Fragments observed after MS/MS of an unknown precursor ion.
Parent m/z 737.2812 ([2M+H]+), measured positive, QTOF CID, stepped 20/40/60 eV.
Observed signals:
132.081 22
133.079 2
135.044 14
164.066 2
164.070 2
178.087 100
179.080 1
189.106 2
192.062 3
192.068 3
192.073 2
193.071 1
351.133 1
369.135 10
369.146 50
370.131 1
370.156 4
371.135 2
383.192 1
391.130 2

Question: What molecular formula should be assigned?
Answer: C20H20N2O5
Question: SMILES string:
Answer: COc1cccc(C(=O)NCC(=O)N2CCc3ccccc3C2C(=O)O)c1
Question: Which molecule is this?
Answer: 2-{2-[(3-methoxyphenyl)formamido]acetyl}-1,2,3,4-tetrahydroisoquinoline-1-carboxylic acid
